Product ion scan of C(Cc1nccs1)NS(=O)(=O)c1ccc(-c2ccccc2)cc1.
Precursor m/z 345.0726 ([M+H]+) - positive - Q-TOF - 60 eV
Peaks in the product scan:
tall [>30%]: 152.0625 [C12H8+]
medium [5-30%]: 112.0217 [C5H6NS+] 127.0546 151.0545 [C12H7+]
short [<5%]: 98.0063 [C4H4NS+] 99.0135 [C4H5NS+] 100.0217 [C4H6NS+] 141.0705
